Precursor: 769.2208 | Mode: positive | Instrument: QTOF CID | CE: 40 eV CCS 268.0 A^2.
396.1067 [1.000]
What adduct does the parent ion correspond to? [2M+Na]+
What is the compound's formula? C19H19NO7
